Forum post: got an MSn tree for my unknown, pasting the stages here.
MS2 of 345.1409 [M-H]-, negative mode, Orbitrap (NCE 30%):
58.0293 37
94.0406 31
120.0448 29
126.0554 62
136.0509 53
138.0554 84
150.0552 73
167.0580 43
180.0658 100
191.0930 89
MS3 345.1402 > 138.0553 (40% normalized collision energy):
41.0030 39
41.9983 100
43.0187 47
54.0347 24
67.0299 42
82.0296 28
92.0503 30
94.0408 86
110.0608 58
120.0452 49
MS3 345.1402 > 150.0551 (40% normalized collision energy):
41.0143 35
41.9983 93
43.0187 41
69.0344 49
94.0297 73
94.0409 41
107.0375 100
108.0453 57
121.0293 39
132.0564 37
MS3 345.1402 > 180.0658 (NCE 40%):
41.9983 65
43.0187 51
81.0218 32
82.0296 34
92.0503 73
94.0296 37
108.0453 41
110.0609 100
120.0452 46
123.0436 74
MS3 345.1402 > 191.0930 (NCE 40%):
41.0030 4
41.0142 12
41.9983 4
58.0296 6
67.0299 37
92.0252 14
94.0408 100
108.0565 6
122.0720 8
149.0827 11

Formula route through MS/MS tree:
C13H21N4O7- -(C6H13N3O5)-> C7H8NO2-
C13H21N4O7- -(C5H13N3O5)-> C8H8NO2-
C13H21N4O7- -(C4H11N3O4)-> C9H10NO3-
C13H21N4O7- -(C5H6N4O2)-> C8H15O5-
{"formula": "C13H22N4O7", "smiles": "C(=O)(O)C1=CC(N=C(N)N)C(NC(C)=O)C(C(OC)C(O)CO)O1", "name": "Laninamivir"}
